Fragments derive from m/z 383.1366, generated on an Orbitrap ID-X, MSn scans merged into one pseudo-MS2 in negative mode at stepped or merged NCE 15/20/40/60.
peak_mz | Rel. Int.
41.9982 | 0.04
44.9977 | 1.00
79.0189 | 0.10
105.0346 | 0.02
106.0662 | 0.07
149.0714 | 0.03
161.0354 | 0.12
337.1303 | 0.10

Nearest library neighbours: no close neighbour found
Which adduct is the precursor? [M+HCOO]-
Monoisotopic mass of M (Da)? 338.1379
State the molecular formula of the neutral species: C18H18N4O3
Top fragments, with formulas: 337.1303 C18H17N4O3-, 161.0354 C8H5N2O2-, 149.0714 C8H9N2O-, 106.0662 C7H8N-, 41.9982 CNO-
Putative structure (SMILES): c1cc(-c2ccco2)nn(CCNC(=O)Nc2cccc(C)c2)c1=O
